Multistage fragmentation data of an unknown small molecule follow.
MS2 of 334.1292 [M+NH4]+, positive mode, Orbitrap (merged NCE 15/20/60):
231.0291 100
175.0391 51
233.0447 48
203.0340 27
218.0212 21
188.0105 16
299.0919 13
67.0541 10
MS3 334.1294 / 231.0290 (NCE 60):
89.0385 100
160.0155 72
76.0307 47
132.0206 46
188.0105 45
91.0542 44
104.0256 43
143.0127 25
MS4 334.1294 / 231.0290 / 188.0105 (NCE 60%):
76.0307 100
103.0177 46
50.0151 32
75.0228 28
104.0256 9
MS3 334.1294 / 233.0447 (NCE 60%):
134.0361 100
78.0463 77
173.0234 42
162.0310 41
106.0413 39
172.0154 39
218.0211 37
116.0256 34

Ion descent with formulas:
C17H20NO6+, minus C5H13NO gives C12H7O5+, minus C2H3O gives C10H4O4+
C17H20NO6+, minus C5H11NO gives C12H9O5+
Q: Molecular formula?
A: C17H16O6
Q: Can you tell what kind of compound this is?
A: Coumarins and derivatives / Furanocoumarins
Q: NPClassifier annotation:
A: Shikimates and Phenylpropanoids / Coumarins / Furocoumarins
Q: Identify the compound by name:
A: Byakangelicol
Q: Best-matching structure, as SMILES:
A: COc1c2ccoc2c(OCC2OC2(C)C)c2oc(=O)ccc12
Q: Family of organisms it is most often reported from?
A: Apiaceae
